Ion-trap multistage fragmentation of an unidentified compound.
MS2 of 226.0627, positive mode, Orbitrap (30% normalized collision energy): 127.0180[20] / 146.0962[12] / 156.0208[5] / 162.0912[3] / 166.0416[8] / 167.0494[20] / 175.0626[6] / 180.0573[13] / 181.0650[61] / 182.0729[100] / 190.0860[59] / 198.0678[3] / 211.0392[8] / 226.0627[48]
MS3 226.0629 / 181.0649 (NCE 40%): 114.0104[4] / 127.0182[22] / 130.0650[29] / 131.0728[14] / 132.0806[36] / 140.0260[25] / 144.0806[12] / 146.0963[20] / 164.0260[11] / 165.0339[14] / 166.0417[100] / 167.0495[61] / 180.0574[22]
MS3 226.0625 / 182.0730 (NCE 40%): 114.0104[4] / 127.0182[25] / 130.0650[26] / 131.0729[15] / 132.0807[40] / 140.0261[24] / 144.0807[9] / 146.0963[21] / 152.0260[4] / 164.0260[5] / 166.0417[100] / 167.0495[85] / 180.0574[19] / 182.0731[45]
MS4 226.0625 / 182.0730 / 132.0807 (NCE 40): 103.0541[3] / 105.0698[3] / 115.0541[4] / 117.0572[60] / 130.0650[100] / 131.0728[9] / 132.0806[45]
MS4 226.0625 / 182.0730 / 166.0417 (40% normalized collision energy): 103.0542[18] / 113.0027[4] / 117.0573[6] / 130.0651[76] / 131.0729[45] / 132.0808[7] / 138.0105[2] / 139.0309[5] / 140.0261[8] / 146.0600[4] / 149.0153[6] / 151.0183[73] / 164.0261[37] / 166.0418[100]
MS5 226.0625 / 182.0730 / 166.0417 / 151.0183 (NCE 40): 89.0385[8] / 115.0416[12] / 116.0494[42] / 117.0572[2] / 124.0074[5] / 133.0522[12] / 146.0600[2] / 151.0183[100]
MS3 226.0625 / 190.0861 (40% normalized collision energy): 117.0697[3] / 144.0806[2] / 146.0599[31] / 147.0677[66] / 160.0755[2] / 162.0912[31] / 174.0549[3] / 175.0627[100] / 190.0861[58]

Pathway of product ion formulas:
C11H13ClNO2+, minus CHO2 gives C10H12ClN+
C11H13ClNO2+, minus CO2 gives C10H13ClN+, minus CH3Cl gives C9H10N+
C11H13ClNO2+, minus CO2 gives C10H13ClN+, minus CH4 gives C9H9ClN+, minus CH3 gives C8H6ClN+
C11H13ClNO2+, minus ClH gives C11H12NO2+
{"adduct": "[M+H]+", "formula": "C11H12ClNO2", "smiles": "CC1(C)C(C(=O)O)C1c1ccncc1Cl"}
